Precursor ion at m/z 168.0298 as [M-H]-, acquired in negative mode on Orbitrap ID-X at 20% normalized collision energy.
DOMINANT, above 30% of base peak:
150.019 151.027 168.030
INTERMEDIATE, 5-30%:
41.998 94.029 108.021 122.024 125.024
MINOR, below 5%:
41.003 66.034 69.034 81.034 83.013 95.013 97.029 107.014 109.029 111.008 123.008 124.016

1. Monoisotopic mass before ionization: 169.0375
2. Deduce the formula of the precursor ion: C7H6NO4-
3. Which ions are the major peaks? 151.027 C7H5NO3-, 150.019 C7H4NO3-, 122.024 C6H4NO2-
4. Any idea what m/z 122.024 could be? C6H4NO2-
5. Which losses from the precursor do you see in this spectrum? H2O (water) to 150.019
6. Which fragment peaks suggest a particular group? 41.998 = cyanate
7. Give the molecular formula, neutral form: C7H7NO4
8. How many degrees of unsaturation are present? 5
9. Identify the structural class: Benzoic acids and derivatives
10. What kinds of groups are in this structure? amide, phenol, benzene ring
11. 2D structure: O=C(NO)c1ccc(O)c(O)c1
12. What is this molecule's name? Didox
